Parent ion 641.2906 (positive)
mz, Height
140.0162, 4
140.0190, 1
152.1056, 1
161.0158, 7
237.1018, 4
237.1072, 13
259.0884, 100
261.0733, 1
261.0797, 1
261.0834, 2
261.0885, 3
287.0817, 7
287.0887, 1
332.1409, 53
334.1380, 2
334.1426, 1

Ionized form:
[2M+Na]+
What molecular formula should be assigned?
C15H23N3O2S
Q: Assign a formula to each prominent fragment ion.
259.0884 C12H16N2NaOS+; 140.0162 C6H6NOS+
Compound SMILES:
Cc1sc(C)nc1C(=O)NC1(C(=O)N(C)C)CCCCC1
MS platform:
Bruker timsTOF Pro 2
Which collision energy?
60 eV
CCS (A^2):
256.1
